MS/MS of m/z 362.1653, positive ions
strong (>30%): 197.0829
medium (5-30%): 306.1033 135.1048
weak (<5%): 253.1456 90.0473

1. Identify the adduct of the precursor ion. [M+H]+
2. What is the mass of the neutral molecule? 361.1572
3. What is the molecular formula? C17H23N5O2S
4. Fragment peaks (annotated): 306.1033 C13H16N5O2S+; 135.1048 C9H13N+
5. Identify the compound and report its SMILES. CN(C)Cc1ccc(S(=O)(=O)Nc2nn(C(C)(C)C)cc2C#N)cc1
6. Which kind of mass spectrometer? Bruker timsTOF Pro 2
7. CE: 40 eV
8. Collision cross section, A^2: 187.2
